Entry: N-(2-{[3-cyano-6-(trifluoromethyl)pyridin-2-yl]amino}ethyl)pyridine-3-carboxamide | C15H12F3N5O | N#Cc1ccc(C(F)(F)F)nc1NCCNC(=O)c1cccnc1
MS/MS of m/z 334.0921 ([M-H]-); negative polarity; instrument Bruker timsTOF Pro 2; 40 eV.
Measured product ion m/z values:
dominant (over 30%): 186.0284 [C7H3F3N3-] | intermediate (5 to 30%): 116.0257 [C6H2N3-]
